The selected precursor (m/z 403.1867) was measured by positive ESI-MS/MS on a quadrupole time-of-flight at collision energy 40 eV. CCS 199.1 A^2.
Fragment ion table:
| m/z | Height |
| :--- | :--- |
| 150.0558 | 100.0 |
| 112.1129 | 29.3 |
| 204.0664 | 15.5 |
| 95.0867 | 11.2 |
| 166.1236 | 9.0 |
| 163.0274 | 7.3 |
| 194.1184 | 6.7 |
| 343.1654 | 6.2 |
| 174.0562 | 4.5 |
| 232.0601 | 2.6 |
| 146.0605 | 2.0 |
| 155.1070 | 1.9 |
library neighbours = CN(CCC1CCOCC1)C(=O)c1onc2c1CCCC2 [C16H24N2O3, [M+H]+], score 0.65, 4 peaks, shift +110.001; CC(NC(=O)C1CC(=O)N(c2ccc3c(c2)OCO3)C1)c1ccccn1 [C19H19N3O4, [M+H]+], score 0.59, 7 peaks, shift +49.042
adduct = [M+H]+
neutral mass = 402.1791
formula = C21H26N2O6
fragments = 204.0664 C11H10NO3+, 150.0558 C8H8NO2+, 112.1129 C7H14N+
smiles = COC(=O)C1(NC(=O)C2CC(=O)N(c3ccc4c(c3)OCO4)C2)CCC(C)CC1
name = methyl 1-[1-(1,3-dioxaindan-5-yl)-5-oxopyrrolidine-3-amido]-4-methylcyclohexane-1-carboxylate
